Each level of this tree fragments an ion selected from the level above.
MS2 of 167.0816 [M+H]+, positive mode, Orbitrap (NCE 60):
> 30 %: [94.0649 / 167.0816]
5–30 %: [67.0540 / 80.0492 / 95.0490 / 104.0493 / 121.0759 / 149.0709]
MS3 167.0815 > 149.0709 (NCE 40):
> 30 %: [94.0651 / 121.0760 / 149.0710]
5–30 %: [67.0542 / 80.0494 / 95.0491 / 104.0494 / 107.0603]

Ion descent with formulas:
C8H11N2O2+ -(H2O)-> C8H9N2O+
1. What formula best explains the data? C8H10N2O2
2. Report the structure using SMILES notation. O=C(O)c1ncn2c1CCCC2
